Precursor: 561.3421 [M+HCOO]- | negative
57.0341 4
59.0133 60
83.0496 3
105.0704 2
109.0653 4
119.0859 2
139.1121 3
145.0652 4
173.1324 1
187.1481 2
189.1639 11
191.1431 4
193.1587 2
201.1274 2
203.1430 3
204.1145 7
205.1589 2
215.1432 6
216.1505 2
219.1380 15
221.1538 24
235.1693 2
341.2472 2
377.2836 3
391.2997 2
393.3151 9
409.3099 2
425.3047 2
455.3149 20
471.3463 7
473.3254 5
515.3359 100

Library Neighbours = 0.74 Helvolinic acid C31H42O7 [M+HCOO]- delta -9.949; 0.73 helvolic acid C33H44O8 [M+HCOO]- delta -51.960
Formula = C31H48O6
Neutral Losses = CH2O2 (formic acid from the adduct) to 515.3359
Diagnostic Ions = 59.0133 = acetate or sugar cross-ring ion
Rdbe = 8
Class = Lipids and lipid-like molecules > Steroids and steroid derivatives > Steroid esters
Np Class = Terpenoids > Triterpenoids > Fusidane triterpenoids
Smiles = C1C(OC(C)=O)C(=C(CCC=C(C)C)C(=O)O)C2CC(O)C3C4(C)CCC(O)C(C)C4CCC3(C)C12C
Name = fusidic acid
Reported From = Escherichia coli
Instrument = Orbitrap ID-X, MSn scans merged into one pseudo-MS2
Collision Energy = stepped or merged NCE 15/20/40/60
